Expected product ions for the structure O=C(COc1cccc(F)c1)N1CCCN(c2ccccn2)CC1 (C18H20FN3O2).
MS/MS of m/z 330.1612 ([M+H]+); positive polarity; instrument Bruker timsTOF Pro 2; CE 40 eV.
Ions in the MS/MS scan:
**S (>30%)** 147.0920; 135.0918; 133.0762; 125.0399; 121.0763; 107.0607; 99.0682
**M (5-30%)** 330.1609; 210.0925; 178.1342; 119.0608; 97.0466
CCS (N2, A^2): 166.7
